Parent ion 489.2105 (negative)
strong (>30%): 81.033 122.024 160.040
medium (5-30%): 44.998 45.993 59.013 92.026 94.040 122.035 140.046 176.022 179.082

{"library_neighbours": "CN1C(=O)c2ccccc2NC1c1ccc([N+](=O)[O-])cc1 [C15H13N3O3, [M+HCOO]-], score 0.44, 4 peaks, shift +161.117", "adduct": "[M+HCOO]-", "neutral_mass": "444.2121", "formula": "C21H28N6O5", "fragments": "179.082 C9H11N2O2-; 160.040 C9H6NO2-; 122.035 C5H4N3O-; 122.024 C6H4NO2-; 94.040 C4H4N3-; 81.033 C3H3N3-; 45.993 NO2-", "smiles": "CCC(NC(=O)Nc1cnn(CC(=O)N2CC(C)OC(C)C2)c1)c1cccc([N+](=O)[O-])c1", "instrument": "Orbitrap ID-X", "collision_energy": "60% (normalized)"}
